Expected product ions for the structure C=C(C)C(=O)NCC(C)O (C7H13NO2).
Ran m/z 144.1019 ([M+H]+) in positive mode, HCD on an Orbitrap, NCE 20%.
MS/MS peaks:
strong (>30%): 69.0332
medium (5-30%): 41.0385 58.0649 126.0911
weak (<5%): 144.1018
